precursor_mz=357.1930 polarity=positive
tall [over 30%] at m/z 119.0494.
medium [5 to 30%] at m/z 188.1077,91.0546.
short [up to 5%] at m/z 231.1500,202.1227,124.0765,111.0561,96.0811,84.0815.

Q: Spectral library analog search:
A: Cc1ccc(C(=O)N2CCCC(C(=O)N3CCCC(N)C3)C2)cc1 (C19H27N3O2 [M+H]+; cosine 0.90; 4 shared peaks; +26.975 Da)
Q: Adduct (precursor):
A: [M+H]+
Q: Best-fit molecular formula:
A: C19H24N4O3
Q: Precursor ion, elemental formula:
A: C19H25N4O3+
Q: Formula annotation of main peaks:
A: 231.1500 C14H19N2O+; 188.1077 C12H14NO+; 119.0494 C8H7O+; 96.0811 C6H10N+; 91.0546 C7H7+
Q: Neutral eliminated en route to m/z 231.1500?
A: C5H6N2O2
Q: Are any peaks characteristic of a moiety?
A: 84.0815 = tetrahydropyridinium (piperidine type)
Q: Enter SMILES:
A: Cc1cc(NC(=O)CN2CCC(NC(=O)c3ccccc3C)CC2)no1
Q: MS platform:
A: Bruker timsTOF Pro 2
Q: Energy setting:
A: 40 eV
Q: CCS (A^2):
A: 190.1
